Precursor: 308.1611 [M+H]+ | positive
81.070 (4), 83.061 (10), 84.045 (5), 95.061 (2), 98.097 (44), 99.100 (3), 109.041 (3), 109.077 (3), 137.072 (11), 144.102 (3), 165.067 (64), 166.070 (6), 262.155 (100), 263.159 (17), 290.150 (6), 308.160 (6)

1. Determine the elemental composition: C15H21N3O4
2. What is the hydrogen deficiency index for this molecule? 7
3. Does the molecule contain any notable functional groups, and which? carboxylic acid, amide
4. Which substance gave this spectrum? 1-[3-(3-cyclopropyl-1,2,4-oxadiazol-5-yl)propanamido]cyclohexane-1-carboxylic acid
5. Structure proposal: O=C(CCc1nc(C2CC2)no1)NC1(C(=O)O)CCCCC1
6. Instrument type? Bruker timsTOF Pro 2
7. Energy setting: stepped 20/40/60 eV
8. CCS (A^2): 171.2
